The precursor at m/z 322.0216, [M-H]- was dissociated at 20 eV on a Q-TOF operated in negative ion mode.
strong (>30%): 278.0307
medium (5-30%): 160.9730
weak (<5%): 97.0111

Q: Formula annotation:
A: C14H13NO4S2
Q: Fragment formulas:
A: 278.0307 C13H12NO2S2-, 160.9730 C5H5O2S2-, 97.0111 C5H5S-
Q: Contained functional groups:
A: carboxylic acid, aniline nitrogen, sulfonamide, benzene ring, thiophene
Q: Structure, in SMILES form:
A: C1C(C(=O)O)c2ccccc2N1S(=O)(=O)c1ccc(C)s1
